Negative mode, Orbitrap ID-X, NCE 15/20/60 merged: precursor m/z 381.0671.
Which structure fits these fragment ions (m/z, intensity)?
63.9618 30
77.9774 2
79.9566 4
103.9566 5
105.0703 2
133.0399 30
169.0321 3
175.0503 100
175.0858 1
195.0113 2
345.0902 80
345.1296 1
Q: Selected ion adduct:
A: [M+Cl]-
Q: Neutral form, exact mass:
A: 346.0987
Q: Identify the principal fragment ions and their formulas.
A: 345.0902 C17H17N2O4S-; 175.0503 C9H7N2O2-; 63.9618 O2S-
Q: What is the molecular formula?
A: C17H18N2O4S
Q: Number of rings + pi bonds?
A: 10
Q: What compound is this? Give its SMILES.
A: CC(=O)Nc1cccc(NC(=O)CS(=O)(=O)Cc2ccccc2)c1
